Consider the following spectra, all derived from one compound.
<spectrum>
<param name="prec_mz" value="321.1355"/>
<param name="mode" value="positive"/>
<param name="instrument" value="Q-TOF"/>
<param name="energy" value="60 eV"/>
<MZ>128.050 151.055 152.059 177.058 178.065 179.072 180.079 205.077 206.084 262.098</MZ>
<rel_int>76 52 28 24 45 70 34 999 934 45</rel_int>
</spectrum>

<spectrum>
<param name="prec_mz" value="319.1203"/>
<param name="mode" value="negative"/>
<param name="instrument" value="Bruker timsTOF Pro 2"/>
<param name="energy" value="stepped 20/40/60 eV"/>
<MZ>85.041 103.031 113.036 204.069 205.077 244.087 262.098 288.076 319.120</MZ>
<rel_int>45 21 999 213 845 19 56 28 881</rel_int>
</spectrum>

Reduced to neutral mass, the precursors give 320.1282 from 321.1355 as [M+H]+, 320.1276 from 319.1203 as [M-H]-.
1. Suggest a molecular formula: C18H16N4O2
2. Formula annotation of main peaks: from the [M-H]- precursor, 262.098 C16H12N3O-; 205.077 C14H9N2-; 204.069 C14H8N2-; 113.036 C4H5N2O2-; 85.041 C3H5N2O-
3. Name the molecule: N-methyl-2-{[2-(pyridin-3-yl)quinolin-4-yl]formamido}acetamide
4. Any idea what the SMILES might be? CNC(=O)CNC(=O)c1cc(-c2cccnc2)nc2ccccc12
